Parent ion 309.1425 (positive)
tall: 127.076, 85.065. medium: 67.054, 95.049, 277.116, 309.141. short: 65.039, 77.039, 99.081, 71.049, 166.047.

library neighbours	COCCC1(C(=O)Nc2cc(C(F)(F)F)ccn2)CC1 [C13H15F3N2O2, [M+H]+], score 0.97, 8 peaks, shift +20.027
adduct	[M+H]+
neutral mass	308.1348
candidate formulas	C13H19F3N2O3 (+1.4 ppm), C11H21F5N2S (+2.2 ppm), C21H21Cl (+6.6 ppm), C13H22ClF5 (+7.2 ppm), C15H26ClFOS (-8.0 ppm); 33 CHNOPSFCl formulas within 10 ppm
formula	C13H19F3N2O3
smiles	FC(F)(F)C1CN(C(=O)C2(CCOC)CC2)CC1C(N)=O
name	(3S,4S)-1-[1-(2-methoxyethyl)cyclopropanecarbonyl]-4-(trifluoromethyl)pyrrolidine-3-carboxamide
instrument	Bruker timsTOF Pro 2
collision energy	stepped 20/40/60 eV
ccs	161.6
